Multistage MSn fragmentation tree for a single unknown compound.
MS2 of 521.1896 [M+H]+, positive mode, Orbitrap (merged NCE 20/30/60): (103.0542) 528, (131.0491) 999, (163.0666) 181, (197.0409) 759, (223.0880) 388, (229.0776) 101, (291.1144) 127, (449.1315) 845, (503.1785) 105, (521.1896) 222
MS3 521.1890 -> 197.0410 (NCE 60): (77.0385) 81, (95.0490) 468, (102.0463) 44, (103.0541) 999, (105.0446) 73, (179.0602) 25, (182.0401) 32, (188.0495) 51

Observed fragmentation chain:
C26H28F3N2O6+ -(C16H21FN2O4)-> C10H7F2O2+
Formula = C26H27F3N2O6
Name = Tezacaftor
Smiles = c1(C(C)(C)CO)cc2cc(NC(=O)C3(c4ccc5c(c4)OC(F)(F)O5)CC3)c(F)cc2n1CC(O)CO
